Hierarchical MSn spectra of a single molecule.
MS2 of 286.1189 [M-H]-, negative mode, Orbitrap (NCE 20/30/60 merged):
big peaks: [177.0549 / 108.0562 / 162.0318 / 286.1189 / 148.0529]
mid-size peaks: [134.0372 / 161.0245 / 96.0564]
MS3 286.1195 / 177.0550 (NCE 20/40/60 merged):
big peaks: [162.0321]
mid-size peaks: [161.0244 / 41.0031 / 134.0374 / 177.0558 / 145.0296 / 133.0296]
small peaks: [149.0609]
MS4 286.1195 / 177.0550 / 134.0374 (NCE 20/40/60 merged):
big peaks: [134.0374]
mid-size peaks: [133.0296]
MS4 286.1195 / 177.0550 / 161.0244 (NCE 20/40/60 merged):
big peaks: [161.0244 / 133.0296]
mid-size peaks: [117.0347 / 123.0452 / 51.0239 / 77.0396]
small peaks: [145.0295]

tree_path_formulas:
C15H16N3O3-, minus C5H7N3 gives C10H9O3-, minus C2H3O gives C8H6O2-
C15H16N3O3-, minus C5H7N3 gives C10H9O3-, minus CH4 gives C9H5O3-
Formula: C15H17N3O3
Smiles: COc1ccc2c(c1)CC(C(=O)Nc1cc(C)[nH]n1)CO2
